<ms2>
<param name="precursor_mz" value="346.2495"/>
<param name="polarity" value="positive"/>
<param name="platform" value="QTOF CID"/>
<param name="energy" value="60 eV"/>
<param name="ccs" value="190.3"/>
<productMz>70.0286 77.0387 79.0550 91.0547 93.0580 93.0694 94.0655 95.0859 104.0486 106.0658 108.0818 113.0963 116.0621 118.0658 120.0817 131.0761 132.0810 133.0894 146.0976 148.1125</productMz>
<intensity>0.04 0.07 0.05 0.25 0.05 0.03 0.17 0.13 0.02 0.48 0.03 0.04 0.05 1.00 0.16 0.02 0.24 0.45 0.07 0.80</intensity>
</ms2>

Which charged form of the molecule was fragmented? [M+H]+
Which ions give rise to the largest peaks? 148.1125 C10H14N+, 133.0894 C9H11N+, 132.0810 C9H10N+, 120.0817 C8H10N+, 118.0658 C8H8N+, 106.0658 C7H8N+, 94.0655 C6H8N+, 91.0547 C7H7+
Is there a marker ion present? 91.0547 = benzyl/tropylium, 77.0387 = phenyl
What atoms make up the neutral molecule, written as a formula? C20H31N3O2
Give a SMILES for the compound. CCCNc1ccc(CNC(=O)N2CCOC3(CCCCC3)C2)cc1
